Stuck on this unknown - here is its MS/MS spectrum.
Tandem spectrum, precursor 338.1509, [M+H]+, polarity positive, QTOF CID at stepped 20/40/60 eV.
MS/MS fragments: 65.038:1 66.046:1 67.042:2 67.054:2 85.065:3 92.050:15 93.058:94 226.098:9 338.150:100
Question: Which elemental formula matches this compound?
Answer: C19H19N3O3
Question: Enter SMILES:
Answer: c1cncc(COc2cccc(-c3noc(C4CCOCC4)n3)c2)c1
Question: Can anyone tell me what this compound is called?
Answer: 3-({3-[5-(oxan-4-yl)-1,2,4-oxadiazol-3-yl]phenoxy}methyl)pyridine
